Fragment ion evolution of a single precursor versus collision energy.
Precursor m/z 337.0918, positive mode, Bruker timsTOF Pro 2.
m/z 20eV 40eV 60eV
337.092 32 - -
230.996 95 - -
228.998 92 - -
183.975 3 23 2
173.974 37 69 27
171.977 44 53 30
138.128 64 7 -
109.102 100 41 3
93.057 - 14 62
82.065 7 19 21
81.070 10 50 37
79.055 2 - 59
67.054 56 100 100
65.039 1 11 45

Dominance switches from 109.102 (C8H13+) to 67.054 (C5H7+) across the collision energy range.
ADDUCT	[M+H]+
FORMULA	C16H21BrN2O
SMILES	CC(NCC(=O)Nc1cccc(Br)c1)C1CC1C1CC1
